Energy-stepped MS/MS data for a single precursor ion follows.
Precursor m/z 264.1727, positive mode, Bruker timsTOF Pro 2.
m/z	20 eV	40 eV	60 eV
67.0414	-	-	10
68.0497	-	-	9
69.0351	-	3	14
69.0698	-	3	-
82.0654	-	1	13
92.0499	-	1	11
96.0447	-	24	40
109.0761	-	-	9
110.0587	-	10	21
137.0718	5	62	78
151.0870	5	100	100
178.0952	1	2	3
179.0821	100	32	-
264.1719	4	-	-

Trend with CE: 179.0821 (C9H11N2O2+) dominant early, 151.0870 (C8H11N2O+) dominant late.
Which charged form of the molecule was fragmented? [M+H]+
Which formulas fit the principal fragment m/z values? 179.0821 C9H11N2O2+; 151.0870 C8H11N2O+; 137.0718 C7H9N2O+; 110.0587 C6H8NO+; 96.0447 C5H6NO+; 92.0499 C6H6N+; 82.0654 C5H8N+; 69.0351 C4H5O+
Predicted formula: C14H21N3O2
Proposed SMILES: Cc1nc(C)c(CCC(=O)NC(C)C2CC2)c(=O)[nH]1
